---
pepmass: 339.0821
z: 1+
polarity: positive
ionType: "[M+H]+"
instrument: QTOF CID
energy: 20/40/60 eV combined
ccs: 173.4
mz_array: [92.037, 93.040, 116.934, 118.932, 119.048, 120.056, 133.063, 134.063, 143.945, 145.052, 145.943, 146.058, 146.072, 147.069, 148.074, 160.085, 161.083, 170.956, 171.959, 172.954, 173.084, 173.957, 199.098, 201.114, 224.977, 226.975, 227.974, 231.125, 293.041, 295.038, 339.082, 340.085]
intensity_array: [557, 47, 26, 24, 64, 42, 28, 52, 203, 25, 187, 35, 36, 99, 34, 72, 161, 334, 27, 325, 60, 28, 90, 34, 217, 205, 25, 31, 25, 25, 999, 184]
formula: C14H19BrN4O
smiles: C1CC(C)(OCC)CCN1c1nnc2ccc(Br)cn12
name: 1-{6-bromo-[1,2,4]triazolo[4,3-a]pyridin-3-yl}-4-ethoxy-4-methylpiperidine
